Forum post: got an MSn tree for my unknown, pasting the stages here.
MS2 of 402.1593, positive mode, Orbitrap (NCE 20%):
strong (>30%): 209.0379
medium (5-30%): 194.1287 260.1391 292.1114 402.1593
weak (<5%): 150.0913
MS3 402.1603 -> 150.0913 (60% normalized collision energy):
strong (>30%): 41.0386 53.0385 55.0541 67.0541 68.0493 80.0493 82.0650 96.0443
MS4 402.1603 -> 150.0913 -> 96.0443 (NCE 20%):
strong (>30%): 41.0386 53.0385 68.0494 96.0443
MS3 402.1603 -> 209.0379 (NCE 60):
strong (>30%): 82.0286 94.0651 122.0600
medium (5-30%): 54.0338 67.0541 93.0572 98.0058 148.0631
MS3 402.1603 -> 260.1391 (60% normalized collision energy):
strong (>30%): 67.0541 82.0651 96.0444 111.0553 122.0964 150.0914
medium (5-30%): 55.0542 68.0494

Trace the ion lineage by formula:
C19H24N5O3S+ -(C10H12N4O2S)-> C9H12NO+ -(C4H6)-> C5H6NO+
C19H24N5O3S+ -(C10H15N3O)-> C9H9N2O2S+
C19H24N5O3S+ -(C5H6N2OS)-> C14H18N3O2+
Precursor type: [M+H]+. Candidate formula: C19H23N5O3S. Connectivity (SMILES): Cc1ccc(OCC2CCN(C(=O)CC3CSc4ncc(C)c(=O)n43)C2)nn1.
